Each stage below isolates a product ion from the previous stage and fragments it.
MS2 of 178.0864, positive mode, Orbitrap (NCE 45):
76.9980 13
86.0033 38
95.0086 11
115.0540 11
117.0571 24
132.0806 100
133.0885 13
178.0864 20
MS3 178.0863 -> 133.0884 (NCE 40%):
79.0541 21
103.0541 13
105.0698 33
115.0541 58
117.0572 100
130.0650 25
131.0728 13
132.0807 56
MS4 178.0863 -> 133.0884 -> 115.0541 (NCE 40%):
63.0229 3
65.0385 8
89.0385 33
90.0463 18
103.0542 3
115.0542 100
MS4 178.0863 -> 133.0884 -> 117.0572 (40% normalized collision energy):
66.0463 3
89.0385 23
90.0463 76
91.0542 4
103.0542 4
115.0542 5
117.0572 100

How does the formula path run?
C10H12NO2+ -(CHO2)-> C9H11N+ -(H4N)-> C9H7+
C10H12NO2+ -(CHO2)-> C9H11N+ -(CH4)-> C8H7N+
ADDUCT	[M+H]+
FORMULA	C10H11NO2
SMILES	O=C(O)Cc1ccc2c(c1)NCC2
